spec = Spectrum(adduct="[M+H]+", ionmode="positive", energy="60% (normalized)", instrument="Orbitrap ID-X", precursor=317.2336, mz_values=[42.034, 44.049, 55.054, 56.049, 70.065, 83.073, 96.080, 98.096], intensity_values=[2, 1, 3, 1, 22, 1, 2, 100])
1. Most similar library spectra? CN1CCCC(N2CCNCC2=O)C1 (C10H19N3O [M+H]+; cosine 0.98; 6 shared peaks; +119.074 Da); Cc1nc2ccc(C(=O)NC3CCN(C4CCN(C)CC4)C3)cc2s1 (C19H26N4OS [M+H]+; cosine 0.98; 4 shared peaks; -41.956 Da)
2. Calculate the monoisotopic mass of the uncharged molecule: 316.2263
3. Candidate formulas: C18H28N4O (0.0 ppm), C15H29FN4O2 (-3.6 ppm), C13H28F4N4 (+4.2 ppm), C11H25FN10 (+4.9 ppm); 7 CHNOPSFCl formulas within 5 ppm
4. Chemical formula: C18H28N4O
5. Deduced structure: CN1CCCC(N2CCN(C(=O)NCc3ccccc3)CC2)C1
